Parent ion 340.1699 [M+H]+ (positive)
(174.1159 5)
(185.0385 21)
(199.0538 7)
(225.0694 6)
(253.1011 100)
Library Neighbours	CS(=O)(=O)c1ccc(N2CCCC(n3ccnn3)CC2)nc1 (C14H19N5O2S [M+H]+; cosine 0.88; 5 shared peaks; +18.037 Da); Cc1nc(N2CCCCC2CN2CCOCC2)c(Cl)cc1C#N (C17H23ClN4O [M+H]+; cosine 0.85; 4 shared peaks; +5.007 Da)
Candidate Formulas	C16H23ClFN5 (+0.1 ppm), C16H25N3O3S (+2.8 ppm), C15H28Cl2FN3 (-5.3 ppm), C10H26N7O2PS (+5.9 ppm), C9H19F6N7 (+5.9 ppm); 41 CHNOPSFCl formulas within 10 ppm
Formula	C16H25N3O3S
Groups	sulfone; tertiary amine; pyridine; piperidine; morpholine
Smiles	CS(=O)(=O)c1ccc(N2CCC(CN3CCOCC3)CC2)nc1
Instrument	Bruker timsTOF Pro 2
Collision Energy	40 eV
Ccs	175.4
